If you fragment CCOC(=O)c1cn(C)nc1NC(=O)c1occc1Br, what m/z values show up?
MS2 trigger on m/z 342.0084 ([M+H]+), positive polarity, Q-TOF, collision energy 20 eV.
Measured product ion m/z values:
+++ (> 30 %): 295.9675 [C10H7BrN3O3+]
++ (5–30 %): 150.0308 [C6H4N3O2+] 172.9240 [C5H2BrO2+]
+ (≤ 5 %): 342.0094 [C12H13BrN3O4+]
